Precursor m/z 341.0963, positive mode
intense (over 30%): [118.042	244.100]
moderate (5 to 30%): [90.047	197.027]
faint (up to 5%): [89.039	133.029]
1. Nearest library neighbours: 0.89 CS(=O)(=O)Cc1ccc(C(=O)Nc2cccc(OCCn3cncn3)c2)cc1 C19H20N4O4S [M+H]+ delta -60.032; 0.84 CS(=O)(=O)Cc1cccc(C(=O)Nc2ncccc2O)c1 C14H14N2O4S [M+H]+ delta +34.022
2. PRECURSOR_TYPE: [M+H]+
3. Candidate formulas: C10H20F3O7P (-2.5 ppm), C18H16N2O3S (+2.5 ppm), C9H15F2N6O4P (+8.8 ppm); 97 CHNOPSFCl formulas within 10 ppm
4. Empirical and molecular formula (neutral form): C18H16N2O3S
5. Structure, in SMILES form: CS(=O)(=O)Cc1ccc(C(=O)Nc2cccc3cccnc23)cc1
6. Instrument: Bruker timsTOF Pro 2
7. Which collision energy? 40 eV
8. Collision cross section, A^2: 184.7
